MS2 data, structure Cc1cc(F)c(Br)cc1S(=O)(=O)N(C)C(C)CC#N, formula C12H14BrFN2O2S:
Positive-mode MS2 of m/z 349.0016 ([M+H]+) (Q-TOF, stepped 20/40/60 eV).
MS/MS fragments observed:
strong (>30%): 107.030 [C7H4F+] 108.037 [C7H5F+] 186.956 [C7H5BrF+]
medium (5-30%): 214.962 250.917 [C7H5BrFO2S+] 349.002 [C12H15BrFN2O2S+]
weak (<5%): 89.038 [C7H5+]
Ion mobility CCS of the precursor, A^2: 162.3
